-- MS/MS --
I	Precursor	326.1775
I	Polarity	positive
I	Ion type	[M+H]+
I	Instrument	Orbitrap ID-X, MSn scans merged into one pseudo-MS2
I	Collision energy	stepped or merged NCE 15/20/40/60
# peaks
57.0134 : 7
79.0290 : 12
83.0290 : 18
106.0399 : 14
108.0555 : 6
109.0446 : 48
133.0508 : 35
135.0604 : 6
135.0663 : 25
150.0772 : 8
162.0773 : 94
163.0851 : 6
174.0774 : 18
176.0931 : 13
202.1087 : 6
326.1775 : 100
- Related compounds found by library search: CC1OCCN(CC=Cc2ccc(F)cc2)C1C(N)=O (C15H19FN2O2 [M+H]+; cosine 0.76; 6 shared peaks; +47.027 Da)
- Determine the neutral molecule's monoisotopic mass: 325.1703
- Predicted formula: C18H20FN5
- Any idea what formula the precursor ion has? C18H21FN5+
- Tentative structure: Cn1cnc2c(N3CCC(Cc4ccc(F)cc4)CC3)ncnc21
